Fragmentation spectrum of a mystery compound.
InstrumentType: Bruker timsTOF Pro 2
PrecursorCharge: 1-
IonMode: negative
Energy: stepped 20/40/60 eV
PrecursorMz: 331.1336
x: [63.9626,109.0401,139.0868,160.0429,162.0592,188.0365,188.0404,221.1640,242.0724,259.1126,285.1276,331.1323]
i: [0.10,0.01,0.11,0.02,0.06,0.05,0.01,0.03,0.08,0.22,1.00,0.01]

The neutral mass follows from [M+HCOO]- as 331.1336 - 44.9982 = 286.1354 Da.
The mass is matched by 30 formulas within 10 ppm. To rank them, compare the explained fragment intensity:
C13H22N2O3S +1.0 ppm, 97%
C7H23N6O2PS +4.6 ppm, 95%
C14H15FN6 +4.1 ppm, 92%
C13H19FN2O4 +8.8 ppm, 92%
C11H21F3N2OS +9.5 ppm, 92%
The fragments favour C13H22N2O3S (+1.0 ppm; RDBE 4).
Interpretation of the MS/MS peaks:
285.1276 C13H21N2O3S-, loss of formic acid from the adduct (CH2O2)
259.1126 C11H19N2O3S-, loss of C3H4O2
242.0724 C10H14N2O3S-, loss of C4H9O2
139.0868 C7H11N2O-, loss of C7H12O4S
63.9626 O2S-, loss of C14H23N2O3
Putative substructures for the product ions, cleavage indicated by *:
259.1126 *C(NC(=O)NCC1CCS(=O)(=O)CC1)C(C)C
242.0724 *C(C#C)NC(=O)NCC1CCS(=O)(=O)CC1
139.0868 *NC(=O)NC(C#C)C(C)C
Answer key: 1-[(1,1-dioxo-1lambda6-thian-4-yl)methyl]-3-(4-methylpent-1-yn-3-yl)urea (C13H22N2O3S); SMILES C#CC(NC(=O)NCC1CCS(=O)(=O)CC1)C(C)C
